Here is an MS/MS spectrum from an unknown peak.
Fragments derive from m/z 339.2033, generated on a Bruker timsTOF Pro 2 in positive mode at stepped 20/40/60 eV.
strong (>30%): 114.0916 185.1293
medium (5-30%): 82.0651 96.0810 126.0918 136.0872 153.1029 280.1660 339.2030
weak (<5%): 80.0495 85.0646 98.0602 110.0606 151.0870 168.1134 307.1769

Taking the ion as [M+H]+, the neutral mass is 339.2033 - 1.0073 = 338.1960 Da.
Exam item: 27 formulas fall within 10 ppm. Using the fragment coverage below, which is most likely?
C16H26N4O4 +1.8 ppm, 100%
C14H23FN8O -5.5 ppm, 100%
C12H22N10O2 +9.8 ppm, 100%
The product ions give C16H26N4O4 and C12H22N10O2 the same support; formula: C16H26N4O4 (+1.8 ppm, RDBE 6).
Top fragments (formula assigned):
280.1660 C14H22N3O3+, loss of C2H5NO
185.1293 C9H17N2O2+, loss of C7H10N2O2
153.1029 C8H13N2O+, loss of C8H14N2O3
126.0918 C7H12NO+, loss of C9H15N3O3
114.0916 C6H12NO+, loss of C10H15N3O3
96.0810 C6H10N+, loss of C10H17N3O4
82.0651 C5H8N+, loss of C11H19N3O4
It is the C16H26N4O4 compound drawn as CNC(=O)C1(COC)CCCN1Cc1noc(C2CCOCC2)n1.
